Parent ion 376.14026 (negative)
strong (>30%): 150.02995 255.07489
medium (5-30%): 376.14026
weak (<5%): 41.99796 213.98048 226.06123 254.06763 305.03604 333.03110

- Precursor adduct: [M-H]-
- What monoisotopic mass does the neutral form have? 377.1488
- Which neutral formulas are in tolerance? C19H23NO7 (+0.2 ppm), C17H25F2NO4S (+0.8 ppm), C11H27N3O9S (+2.0 ppm), C20H19N5O3 (-3.3 ppm), C13H24F4N3O3P (-4.3 ppm); 46 CHNOPSFCl formulas within 5 ppm
- Which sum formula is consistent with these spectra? C20H19N5O3
- Fragment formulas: 255.07489 C12H9N5O2-; 254.06763 C12H8N5O2-; 150.02995 C6H4N3O2-; 41.99796 CNO-
- Which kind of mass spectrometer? Orbitrap ID-X
- Which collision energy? NCE 45
